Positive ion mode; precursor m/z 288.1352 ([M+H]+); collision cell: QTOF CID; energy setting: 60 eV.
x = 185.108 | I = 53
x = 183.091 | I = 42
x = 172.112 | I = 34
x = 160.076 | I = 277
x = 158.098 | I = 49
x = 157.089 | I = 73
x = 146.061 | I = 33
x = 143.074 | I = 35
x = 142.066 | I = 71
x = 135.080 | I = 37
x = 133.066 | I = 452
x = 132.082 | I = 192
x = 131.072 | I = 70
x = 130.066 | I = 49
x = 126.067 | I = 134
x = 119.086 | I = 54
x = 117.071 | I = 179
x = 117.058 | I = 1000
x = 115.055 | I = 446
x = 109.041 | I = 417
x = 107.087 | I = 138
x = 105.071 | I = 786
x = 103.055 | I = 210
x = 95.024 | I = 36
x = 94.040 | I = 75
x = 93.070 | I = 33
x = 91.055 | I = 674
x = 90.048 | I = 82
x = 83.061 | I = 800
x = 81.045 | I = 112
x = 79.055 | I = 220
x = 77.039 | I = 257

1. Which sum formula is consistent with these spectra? C15H17N3O3
2. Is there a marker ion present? 91.055 = benzyl/tropylium, 77.039 = phenyl
3. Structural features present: carboxylic acid; amide; benzene ring; pyrazole
4. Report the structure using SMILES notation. Cc1cccc(C(NC(=O)c2ccnn2C)C(=O)O)c1C
5. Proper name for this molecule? 2-(2,3-dimethylphenyl)-2-[(1-methyl-1H-pyrazol-5-yl)formamido]acetic acid
